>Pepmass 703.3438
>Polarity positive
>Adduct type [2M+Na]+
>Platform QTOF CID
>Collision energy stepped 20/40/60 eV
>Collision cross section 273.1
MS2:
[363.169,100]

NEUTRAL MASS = 340.1787
FORMULA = C20H24N2O3
FRAGMENTS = 363.169 C20H24N2NaO3+
